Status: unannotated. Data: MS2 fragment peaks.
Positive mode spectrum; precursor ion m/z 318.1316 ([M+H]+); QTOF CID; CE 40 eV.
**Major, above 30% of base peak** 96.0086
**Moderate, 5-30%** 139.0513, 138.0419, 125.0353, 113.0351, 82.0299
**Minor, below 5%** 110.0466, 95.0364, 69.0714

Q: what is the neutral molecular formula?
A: C13H15N7O3
Q: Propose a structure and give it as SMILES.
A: CC(C)CC(NC(=O)c1ccon1)c1nc(-c2nnc[nH]2)no1
